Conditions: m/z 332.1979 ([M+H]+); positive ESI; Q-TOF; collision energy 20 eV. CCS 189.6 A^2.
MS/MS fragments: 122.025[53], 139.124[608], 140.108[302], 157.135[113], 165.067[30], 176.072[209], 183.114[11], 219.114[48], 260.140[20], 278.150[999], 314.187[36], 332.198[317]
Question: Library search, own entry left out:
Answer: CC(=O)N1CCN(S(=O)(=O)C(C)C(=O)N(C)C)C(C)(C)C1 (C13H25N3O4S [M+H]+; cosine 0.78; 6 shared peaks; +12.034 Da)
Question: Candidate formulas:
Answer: C10H27ClFN7O2 (+2.2 ppm), C18H25N3O3 (+3.1 ppm), C12H27F2N3O5 (-3.8 ppm); 24 CHNOPSFCl formulas within 10 ppm
Question: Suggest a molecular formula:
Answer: C18H25N3O3
Question: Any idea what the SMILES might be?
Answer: C1CC1COc1ccc(C(=O)NCCN2CCCCCC2=O)cn1
